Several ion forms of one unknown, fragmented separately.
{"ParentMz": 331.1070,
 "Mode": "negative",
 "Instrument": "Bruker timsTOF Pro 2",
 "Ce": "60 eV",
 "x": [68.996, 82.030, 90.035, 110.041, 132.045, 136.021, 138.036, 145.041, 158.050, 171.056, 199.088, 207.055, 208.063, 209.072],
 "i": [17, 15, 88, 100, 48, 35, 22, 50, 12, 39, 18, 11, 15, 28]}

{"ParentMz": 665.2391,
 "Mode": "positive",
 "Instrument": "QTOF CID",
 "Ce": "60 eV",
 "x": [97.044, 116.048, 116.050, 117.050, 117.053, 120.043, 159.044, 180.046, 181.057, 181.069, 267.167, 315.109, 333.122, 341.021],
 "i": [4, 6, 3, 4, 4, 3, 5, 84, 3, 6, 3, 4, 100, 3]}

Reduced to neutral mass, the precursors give 332.1143 from 331.1070 as [M-H]-, 332.1159 from 665.2391 as [2M+H]+.
FORMULA	C15H16F4N2O2
FRAGMENTS	from the [M-H]- precursor, 171.056 C10H7N2O-, 138.036 C7H5FNO-, 132.045 C8H6NO-, 110.041 C6H5FN-, 90.035 C6H4N-
SMILES	CC(=O)Nc1ccc(F)c(C(=O)N2CCCC(C(F)(F)F)C2)c1
